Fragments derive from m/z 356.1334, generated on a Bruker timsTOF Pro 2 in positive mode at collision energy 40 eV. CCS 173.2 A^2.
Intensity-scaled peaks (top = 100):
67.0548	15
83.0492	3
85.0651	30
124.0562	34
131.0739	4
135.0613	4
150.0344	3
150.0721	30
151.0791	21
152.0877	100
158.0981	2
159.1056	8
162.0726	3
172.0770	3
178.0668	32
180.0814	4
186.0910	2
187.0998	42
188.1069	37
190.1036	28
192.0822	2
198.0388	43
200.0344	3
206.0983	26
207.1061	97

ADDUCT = [M+H]+
FORMULA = C17H22FNO4S
SMILES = CC(C(=O)N1CCCc2cccc(F)c21)S(=O)(=O)C1CCOCC1
